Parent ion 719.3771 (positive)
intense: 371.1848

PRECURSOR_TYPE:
[2M+Na]+
Top-ranked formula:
C21H24N4O
RDBE:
12
Instrument:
Bruker timsTOF Pro 2
Which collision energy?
20 eV
CCS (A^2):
269.7
